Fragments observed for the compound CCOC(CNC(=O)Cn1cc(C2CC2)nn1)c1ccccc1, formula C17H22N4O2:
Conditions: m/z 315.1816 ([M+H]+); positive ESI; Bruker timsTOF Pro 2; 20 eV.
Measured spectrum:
91.055(11)  94.066(69)  117.071(10)  120.081(86)  122.061(15)  132.082(29)  184.113(37)  213.103(17)  213.139(32)  241.134(100)  269.140(8)  315.182(20)
